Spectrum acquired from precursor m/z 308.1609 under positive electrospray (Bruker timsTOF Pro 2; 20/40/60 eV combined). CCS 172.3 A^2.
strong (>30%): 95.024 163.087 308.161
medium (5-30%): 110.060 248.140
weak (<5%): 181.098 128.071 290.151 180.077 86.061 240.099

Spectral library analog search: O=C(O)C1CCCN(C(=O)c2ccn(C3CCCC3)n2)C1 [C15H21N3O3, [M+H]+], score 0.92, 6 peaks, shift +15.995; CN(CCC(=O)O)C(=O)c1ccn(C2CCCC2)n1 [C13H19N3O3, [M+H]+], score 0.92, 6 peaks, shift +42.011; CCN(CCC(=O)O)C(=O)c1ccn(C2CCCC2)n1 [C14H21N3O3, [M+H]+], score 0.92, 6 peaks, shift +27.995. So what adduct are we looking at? [M+H]+. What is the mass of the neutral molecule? 307.1532. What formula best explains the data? C15H21N3O4. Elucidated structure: O=C(O)CC1CN(C(=O)c2ccn(C3CCCC3)n2)CCO1.
